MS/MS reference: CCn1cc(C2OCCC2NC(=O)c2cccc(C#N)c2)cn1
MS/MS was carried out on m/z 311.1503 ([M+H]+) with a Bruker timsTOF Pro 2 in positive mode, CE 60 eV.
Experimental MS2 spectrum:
strong (>30%): 102.034
medium (5-30%): 75.023 130.029 130.041
weak (<5%): 74.015 76.018 81.045 109.077
